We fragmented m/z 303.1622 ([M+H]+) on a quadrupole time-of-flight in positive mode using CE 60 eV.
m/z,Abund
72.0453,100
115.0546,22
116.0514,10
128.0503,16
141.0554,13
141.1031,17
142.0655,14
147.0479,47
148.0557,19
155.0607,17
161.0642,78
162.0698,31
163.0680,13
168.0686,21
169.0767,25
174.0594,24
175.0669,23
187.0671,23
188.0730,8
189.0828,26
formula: C16H19FN4O
smiles: CN(C)C(=O)N1CCN(c2ccnc3c(F)cccc23)CC1
